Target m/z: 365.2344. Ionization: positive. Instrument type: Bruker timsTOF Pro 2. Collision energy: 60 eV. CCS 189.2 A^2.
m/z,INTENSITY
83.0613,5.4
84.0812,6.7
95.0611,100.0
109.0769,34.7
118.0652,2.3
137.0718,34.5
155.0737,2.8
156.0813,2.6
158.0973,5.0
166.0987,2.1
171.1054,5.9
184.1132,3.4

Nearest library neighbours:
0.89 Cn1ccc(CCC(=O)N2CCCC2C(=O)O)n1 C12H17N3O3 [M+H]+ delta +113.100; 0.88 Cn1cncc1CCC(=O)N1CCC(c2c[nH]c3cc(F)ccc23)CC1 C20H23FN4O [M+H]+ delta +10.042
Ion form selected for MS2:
[M+H]+
Give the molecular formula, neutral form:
C22H28N4O
Formula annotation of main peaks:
137.0718 C7H9N2O+; 109.0769 C6H9N2+; 95.0611 C5H7N2+
Any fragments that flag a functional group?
84.0812 = tetrahydropyridinium (piperidine type)
2D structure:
CCc1cccc2c(C3CCN(C(=O)CCc4cncn4C)CC3)c[nH]c12
